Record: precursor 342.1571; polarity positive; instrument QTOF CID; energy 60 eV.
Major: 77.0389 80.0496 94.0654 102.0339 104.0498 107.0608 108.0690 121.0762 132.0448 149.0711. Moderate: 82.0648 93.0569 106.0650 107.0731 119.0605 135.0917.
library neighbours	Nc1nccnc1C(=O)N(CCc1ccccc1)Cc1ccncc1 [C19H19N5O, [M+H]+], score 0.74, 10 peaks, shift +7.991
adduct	[M+H]+
formula	C17H19N5O3
smiles	COC1CN(C(=O)COc2ccccc2C#N)CC1c1cn(C)nn1
